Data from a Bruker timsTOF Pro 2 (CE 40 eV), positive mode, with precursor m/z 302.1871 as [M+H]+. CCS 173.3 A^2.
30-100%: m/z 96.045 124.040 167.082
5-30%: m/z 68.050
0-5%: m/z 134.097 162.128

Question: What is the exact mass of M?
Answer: 301.1790
Question: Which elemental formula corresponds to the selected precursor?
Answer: C17H24N3O2+
Question: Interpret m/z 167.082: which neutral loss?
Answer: C9H13N
Question: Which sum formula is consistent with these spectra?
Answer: C17H23N3O2
Question: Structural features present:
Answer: amide, aniline nitrogen, benzene ring
Question: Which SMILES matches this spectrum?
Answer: CCN(CCNC(=O)c1oc(C)nc1C)c1ccccc1C
Question: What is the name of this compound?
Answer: N-{2-[ethyl(2-methylphenyl)amino]ethyl}-2,4-dimethyl-1,3-oxazole-5-carboxamide
